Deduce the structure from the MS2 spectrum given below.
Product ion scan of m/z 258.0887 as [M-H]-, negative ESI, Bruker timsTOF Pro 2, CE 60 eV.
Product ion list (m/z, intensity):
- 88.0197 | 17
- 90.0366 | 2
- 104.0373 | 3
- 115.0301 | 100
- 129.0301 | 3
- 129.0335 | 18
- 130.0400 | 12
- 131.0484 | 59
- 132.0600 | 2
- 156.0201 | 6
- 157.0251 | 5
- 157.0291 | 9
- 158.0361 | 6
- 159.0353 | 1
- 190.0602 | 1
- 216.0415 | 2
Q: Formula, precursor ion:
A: C13H12N3O3-
Q: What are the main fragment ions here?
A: 158.0361 C8H4N3O-, 130.0400 C7H4N3-, 115.0301 C7H3N2-
Q: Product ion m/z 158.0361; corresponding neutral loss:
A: C5H8O2
Q: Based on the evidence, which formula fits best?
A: C13H13N3O3
Q: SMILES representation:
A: COC(=O)c1cccc2[nH]c(NC(=O)C3CC3)nc12
